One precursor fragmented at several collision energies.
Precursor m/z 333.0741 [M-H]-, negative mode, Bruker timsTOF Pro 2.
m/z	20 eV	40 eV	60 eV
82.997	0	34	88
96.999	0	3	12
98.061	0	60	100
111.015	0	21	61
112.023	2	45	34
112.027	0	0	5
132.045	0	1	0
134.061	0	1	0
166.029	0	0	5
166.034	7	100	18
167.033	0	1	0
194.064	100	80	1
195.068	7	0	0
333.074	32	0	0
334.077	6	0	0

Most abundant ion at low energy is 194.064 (C10H12NOS-); at high energy it is 98.061 (C5H8NO-).
Q: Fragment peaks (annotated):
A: 194.064 C10H12NOS-, 166.034 C8H8NOS-, 112.023 C5H6NS-, 111.015 C5H5NS-, 98.061 C5H8NO-, 82.997 C4H3S-
Q: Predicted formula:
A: C16H18N2O2S2
Q: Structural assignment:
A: O=C(NCc1ccsc1)C1(C(=O)NCc2ccsc2)CCC1
